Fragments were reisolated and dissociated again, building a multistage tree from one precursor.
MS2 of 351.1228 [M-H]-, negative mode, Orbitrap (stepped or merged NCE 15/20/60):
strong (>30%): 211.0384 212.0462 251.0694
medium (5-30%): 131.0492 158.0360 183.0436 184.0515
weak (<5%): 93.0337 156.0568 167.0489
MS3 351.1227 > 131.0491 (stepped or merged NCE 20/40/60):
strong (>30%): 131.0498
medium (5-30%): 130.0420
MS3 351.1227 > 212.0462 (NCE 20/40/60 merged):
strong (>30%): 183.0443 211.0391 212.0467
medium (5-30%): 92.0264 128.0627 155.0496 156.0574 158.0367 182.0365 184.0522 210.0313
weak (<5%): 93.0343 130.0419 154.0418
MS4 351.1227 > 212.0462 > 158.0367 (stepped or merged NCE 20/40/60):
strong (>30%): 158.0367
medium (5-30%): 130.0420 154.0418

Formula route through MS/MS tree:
C21H19O5- -(C8H11O2)-> C13H8O3- -(C3H2O)-> C10H6O2-
formula	C21H20O5
smiles	C#CCOc1ccc(C(=O)c2ccc(OCCCCC(=O)O)cc2)cc1
